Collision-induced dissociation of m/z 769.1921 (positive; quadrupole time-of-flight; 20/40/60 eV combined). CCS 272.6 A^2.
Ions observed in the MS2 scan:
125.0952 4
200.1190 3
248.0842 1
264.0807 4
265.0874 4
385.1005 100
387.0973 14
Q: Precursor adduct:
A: [2M+H]+
Q: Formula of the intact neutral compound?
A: C15H20N4O4S2
Q: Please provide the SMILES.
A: c1(S(=O)(=O)NC2CC2)ccc(S(=O)(=O)Nc2cc(C(C)C)n[nH]2)cc1
